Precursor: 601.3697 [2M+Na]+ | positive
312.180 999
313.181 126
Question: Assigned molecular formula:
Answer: C15H23N5O
Question: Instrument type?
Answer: Bruker timsTOF Pro 2
Question: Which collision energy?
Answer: 40 eV
Question: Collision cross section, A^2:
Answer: 264.8
